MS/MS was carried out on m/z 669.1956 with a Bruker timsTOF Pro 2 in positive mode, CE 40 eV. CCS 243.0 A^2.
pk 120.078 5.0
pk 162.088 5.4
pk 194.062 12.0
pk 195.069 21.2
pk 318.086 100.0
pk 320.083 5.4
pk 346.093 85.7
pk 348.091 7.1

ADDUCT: [2M+Na]+
NEUTRAL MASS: 323.1028
FORMULA: C11H16F3N5OS
FRAGMENTS: 120.078 C6H11NNa+
SMILES: CC1CCN(C(=O)CSc2nnnn2CC(F)(F)F)CC1
